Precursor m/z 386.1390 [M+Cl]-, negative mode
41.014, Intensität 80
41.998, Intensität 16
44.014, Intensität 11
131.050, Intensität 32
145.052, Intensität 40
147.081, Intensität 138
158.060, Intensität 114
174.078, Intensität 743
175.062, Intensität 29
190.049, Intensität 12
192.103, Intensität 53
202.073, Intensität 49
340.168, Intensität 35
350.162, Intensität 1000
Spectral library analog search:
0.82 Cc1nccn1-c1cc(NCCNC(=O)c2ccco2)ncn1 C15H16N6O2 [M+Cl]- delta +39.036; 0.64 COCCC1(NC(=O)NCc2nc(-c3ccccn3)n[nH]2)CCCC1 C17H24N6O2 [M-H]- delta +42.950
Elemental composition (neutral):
C19H21N5O2
Determine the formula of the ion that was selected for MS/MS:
C19H21ClN5O2-
Which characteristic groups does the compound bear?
amide, alcohol, benzene ring, pyridine
Which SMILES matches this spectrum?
CC(O)(CCc1ccccc1)C(=O)NCc1nc(-c2ccccn2)n[nH]1
Instrument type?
Orbitrap ID-X, MSn scans merged into one pseudo-MS2
Collision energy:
stepped or merged NCE 15/20/40/60
